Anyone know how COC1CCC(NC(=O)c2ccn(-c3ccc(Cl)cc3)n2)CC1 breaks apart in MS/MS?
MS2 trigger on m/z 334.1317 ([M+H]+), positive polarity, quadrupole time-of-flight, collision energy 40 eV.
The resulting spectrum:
[79.0551, 4] (C6H7+) | [81.0707, 13] (C6H9+) | [142.0537, 5] |
[205.0173, 100] (C10H6ClN2O+)
